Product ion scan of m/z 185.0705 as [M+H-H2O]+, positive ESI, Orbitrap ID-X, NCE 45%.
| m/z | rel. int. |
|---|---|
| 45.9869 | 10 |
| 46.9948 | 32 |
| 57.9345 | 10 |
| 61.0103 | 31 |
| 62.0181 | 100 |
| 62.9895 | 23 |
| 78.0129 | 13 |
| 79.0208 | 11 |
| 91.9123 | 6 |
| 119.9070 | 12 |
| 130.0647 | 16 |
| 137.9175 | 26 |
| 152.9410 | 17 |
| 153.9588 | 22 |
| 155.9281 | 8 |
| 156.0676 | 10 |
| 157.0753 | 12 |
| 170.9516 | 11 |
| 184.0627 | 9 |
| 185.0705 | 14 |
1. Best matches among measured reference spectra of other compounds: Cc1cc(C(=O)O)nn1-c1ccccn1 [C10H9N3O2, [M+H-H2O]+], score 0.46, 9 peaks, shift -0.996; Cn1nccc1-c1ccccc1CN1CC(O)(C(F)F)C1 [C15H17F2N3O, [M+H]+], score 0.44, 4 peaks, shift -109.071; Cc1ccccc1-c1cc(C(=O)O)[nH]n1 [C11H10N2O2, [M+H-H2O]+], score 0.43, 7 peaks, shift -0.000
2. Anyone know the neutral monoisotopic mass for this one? 202.0742
3. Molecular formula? C11H10N2O2
4. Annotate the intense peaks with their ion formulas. 184.0627 C11H8N2O+, 157.0753 C10H9N2+, 156.0676 C10H8N2+
5. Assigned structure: O=C(O)c1cccn1Cc1ccncc1
6. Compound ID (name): 1-(pyridin-4-ylmethyl)-1H-pyrrole-2-carboxylic acid
